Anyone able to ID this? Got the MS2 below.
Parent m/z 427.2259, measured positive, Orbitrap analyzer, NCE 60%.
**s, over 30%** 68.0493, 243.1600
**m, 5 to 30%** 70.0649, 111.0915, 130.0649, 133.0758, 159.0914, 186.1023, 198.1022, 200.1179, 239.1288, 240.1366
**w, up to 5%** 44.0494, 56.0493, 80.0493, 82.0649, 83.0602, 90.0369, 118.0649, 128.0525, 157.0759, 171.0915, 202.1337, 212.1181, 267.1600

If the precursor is [M+H]+, then M = 427.2259 - 1.0073 = 426.2186 Da.
Formula: C22H30N6OS, -3.7 ppm, RDBE 11 (one of 56 candidates at 5 ppm).
Major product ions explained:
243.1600 C14H19N4+, loss of C8H12N2OS
239.1288 C14H15N4+, loss of C8H16N2OS
200.1179 C12H14N3+, loss of C10H17N3OS
159.0914 C10H11N2+, loss of C12H20N4OS
111.0915 C6H11N2+, loss of C16H20N4OS
70.0649 C4H8N+, loss of C18H23N5OS; pyrrolinium (proline/pyrrolidine immonium)
68.0493 C4H6N+, loss of C18H25N5OS
What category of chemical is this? Amino acids, peptides, and analogues
Solution: Teneligliptin (C22H30N6OS), SMILES Cc1cc(N2CCN(C3CNC(C(=O)N4CCSC4)C3)CC2)n(-c2ccccc2)n1.
A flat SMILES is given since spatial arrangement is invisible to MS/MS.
